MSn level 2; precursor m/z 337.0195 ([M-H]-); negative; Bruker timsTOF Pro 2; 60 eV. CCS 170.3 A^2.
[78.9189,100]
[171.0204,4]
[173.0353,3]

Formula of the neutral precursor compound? C14H15BrN2O3. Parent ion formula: C14H14BrN2O3-. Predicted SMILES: C=C(C)CN(C)C(=O)c1cc2c(cc1Br)NC(=O)CO2. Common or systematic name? 6-bromo-N-methyl-N-(2-methylprop-2-en-1-yl)-3-oxo-3,4-dihydro-2H-1,4-benzoxazine-7-carboxamide.
